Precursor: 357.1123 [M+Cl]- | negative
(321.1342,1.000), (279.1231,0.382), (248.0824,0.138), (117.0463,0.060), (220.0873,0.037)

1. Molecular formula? C18H18N4O2
2. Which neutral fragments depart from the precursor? ClH (hydrogen chloride) to 321.1342
3. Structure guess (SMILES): CC(=O)N(C)Cc1ccccc1NC(=O)c1ccc2[nH]cnc2c1
4. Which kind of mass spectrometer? Bruker timsTOF Pro 2
5. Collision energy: 20/40/60 eV combined
6. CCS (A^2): 256.6
